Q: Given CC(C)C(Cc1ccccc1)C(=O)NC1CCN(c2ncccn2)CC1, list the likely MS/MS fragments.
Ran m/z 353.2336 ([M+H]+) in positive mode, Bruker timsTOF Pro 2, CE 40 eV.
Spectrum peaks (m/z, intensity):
91.055:100[C7H7+] 105.071:49[C8H9+] 162.103:33[C9H12N3+] 108.056:16[C5H6N3+] 134.072:8[C7H8N3+]
